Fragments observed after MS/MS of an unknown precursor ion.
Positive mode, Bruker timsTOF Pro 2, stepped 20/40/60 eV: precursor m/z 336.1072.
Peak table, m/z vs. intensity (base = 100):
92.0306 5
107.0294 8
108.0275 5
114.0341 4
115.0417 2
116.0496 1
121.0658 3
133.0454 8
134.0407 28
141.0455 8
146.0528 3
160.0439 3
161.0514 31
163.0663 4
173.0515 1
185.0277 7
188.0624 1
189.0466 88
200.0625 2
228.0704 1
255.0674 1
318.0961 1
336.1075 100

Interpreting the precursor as [M+H]+ gives M = 336.1072 - 1.0073, i.e. 335.0999 Da.
Taking C15H12F3N5O from the 71 candidates at 10 ppm (+1.6 ppm error, RDBE 11).
Explained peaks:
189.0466 C10H6FN2O+, loss of C5H7F2N3
163.0663 C9H8FN2+, loss of C6H5F2N3O
161.0514 C9H6FN2+, loss of C6H7F2N3O
146.0528 C5H6F2N3+, loss of C10H7FN2O
141.0455 C6H6FN2O+, loss of C9H7F2N3
107.0294 C7H4F+, loss of C8H9F2N5O
Compound: O=C(Nc1cnn(CC(F)F)c1)c1ccc(-n2cccn2)c(F)c1; Formula: C15H12F3N5O
